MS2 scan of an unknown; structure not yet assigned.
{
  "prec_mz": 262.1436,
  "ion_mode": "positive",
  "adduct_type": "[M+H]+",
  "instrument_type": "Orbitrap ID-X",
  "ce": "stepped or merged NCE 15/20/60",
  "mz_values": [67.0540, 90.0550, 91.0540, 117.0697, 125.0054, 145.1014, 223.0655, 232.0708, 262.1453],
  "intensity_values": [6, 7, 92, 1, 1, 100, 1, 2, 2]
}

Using [M+H]+, the arithmetic 262.1436 - 1.0073 gives 261.1363 Da for M.
5 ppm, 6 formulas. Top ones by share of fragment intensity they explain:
C13H21F2NS +0.2 ppm, 47%
C15H19NO3 -0.7 ppm, 98%
C9H20N5O2P +3.3 ppm, 97%
Formula C15H19NO3 matches the most product ion signal (-0.7 ppm, 7 rings plus double bonds).
Sub-formulas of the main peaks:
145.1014 C11H13+, loss of C4H7NO3
91.0540 C7H7+, loss of C8H13NO3
90.0550 C3H8NO2+, loss of C12H12O
67.0540 C5H7+, loss of C10H13NO3
Putative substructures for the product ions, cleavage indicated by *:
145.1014 *C1(c2ccccc2)CCCC1
90.0550 *N(C)CC(=O)O
67.0540 *C1(*)CCCC1
Identified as 2-[N-methyl-1-(1-phenylcyclopentyl)formamido]acetic acid (C15H19NO3); SMILES: CN(CC(=O)O)C(=O)C1(c2ccccc2)CCCC1
